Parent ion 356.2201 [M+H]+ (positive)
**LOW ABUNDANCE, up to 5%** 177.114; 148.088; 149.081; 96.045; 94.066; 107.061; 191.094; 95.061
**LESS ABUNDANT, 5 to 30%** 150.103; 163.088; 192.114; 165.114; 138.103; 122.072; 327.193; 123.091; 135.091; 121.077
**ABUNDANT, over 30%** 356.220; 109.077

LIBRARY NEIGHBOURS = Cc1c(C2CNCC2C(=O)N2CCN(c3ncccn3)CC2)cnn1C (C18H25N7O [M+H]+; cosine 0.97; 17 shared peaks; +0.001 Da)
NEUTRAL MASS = 355.2121
FORMULA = C18H25N7O
FRAGMENTS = 163.088 C9H11N2O+, 150.103 C8H12N3+, 109.077 C6H9N2+
NAME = 2-{4-[(3R,4S)-4-(1,5-dimethyl-1H-pyrazol-4-yl)pyrrolidine-3-carbonyl]piperazin-1-yl}pyrazine
SMILES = Cc1c(C2CNCC2C(=O)N2CCN(c3cnccn3)CC2)cnn1C
INSTRUMENT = Bruker timsTOF Pro 2
COLLISION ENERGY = 20/40/60 eV combined
CCS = 193.5
